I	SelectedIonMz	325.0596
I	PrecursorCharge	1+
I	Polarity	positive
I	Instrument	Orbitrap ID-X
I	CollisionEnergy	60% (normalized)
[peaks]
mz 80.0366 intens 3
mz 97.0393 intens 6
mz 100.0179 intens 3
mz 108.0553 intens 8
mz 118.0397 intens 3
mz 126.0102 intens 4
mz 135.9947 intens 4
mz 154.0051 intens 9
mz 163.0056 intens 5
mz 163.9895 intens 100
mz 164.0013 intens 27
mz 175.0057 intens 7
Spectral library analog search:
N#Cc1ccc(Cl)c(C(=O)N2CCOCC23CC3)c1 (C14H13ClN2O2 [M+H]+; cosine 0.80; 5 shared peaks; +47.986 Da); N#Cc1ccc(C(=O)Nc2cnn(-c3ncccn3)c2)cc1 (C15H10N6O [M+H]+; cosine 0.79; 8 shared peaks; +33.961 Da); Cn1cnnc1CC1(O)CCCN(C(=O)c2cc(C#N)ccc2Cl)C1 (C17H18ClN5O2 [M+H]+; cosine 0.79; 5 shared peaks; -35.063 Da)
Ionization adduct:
[M+H]+
MolecularFormula:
C15H9ClN6O
Main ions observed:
163.9895 C8H3ClNO+, 163.0056 C8H4ClN2+, 154.0051 C7H5ClNO+
What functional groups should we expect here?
amide; nitrile; benzene ring; pyrazole; pyrimidine; aryl chloride
SMILES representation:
N#Cc1ccc(Cl)c(C(=O)Nc2cnn(-c3ncccn3)c2)c1
